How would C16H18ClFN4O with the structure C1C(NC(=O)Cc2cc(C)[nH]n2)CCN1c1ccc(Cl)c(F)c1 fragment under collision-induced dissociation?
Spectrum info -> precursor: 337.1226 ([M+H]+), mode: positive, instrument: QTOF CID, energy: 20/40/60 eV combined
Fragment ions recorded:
strong (>30%): 95.061 123.056 198.049 337.123
medium (5-30%): 128.991 156.002 158.010 215.075
weak (<5%): 135.049 148.057 160.014 162.072 163.080 196.033
CCS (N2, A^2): 180.5
